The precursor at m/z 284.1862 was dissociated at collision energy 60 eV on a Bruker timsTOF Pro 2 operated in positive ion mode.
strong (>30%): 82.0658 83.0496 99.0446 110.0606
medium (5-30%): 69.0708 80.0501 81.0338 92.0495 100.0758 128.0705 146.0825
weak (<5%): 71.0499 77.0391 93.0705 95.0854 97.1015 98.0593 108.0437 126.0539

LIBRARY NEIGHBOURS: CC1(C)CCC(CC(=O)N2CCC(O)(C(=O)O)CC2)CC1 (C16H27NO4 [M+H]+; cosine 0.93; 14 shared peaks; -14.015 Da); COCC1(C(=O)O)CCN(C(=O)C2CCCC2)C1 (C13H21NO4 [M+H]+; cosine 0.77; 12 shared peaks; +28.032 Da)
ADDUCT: [M+H]+
FORMULA: C15H25NO4
PRECURSOR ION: C15H26NO4+
FRAGMENTS: 146.0825 C6H12NO3+, 110.0606 C6H8NO+, 100.0758 C5H10NO+, 99.0446 C5H7O2+, 83.0496 C5H7O+, 82.0658 C5H8N+, 81.0338 C5H5O+, 80.0501 C5H6N+
SMILES: O=C(CC1CCCCCC1)N1CCC(O)(C(=O)O)CC1
